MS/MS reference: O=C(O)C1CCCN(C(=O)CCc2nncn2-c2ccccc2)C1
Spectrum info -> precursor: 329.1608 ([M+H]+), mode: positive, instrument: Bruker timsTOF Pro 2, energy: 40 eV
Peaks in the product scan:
# Tall (30-100%)
200.0826
# Medium (5-30%)
146.0724 158.0723 172.0877
# Short (0-5%)
131.0614
